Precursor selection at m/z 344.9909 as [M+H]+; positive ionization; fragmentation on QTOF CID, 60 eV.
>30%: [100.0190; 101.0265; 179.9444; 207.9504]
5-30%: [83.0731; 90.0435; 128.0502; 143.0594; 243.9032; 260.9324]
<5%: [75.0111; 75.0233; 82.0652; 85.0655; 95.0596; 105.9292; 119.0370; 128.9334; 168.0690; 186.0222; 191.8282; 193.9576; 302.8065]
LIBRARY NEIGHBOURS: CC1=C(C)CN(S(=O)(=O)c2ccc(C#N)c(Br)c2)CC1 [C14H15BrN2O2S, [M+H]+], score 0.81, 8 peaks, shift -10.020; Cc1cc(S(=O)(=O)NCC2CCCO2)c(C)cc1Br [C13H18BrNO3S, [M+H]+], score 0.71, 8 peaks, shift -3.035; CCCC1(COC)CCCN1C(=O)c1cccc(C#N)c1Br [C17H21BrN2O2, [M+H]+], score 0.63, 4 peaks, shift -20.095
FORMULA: C12H13BrN2O3S
FRAGMENTS: 260.9324 C7H6BrN2O2S+, 179.9444 C7H3BrN+, 101.0265 C7H3N+, 100.0190 C7H2N+, 83.0731 C5H9N+
SMILES: N#Cc1c(Br)cccc1S(=O)(=O)N1CCCC1CO
